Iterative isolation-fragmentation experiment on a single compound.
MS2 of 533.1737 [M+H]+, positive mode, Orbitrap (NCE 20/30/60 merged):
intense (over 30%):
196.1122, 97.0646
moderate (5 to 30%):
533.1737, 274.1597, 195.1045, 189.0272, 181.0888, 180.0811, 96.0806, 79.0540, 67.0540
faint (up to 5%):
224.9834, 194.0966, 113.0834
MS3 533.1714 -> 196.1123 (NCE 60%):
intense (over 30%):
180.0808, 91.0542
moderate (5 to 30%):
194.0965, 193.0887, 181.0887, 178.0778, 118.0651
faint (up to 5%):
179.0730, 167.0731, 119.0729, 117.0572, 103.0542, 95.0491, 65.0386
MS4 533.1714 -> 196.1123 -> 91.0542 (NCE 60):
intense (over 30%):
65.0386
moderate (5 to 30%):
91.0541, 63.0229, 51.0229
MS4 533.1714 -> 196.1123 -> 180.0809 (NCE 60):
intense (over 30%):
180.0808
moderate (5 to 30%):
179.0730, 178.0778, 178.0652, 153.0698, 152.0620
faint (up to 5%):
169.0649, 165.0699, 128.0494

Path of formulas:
C27H28F3N2O4S+ -(C13H14F3NO4S)-> C14H14N+ -(C7H7N)-> C7H7+
C27H28F3N2O4S+ -(C13H14F3NO4S)-> C14H14N+ -(CH4)-> C13H10N+
formula: C27H27F3N2O4S
smiles: O=S(=O)(NC1CCCC(N2c3ccccc3CCc3ccccc32)C1O)c1ccc(OC(F)(F)F)cc1
name: SMAP-2
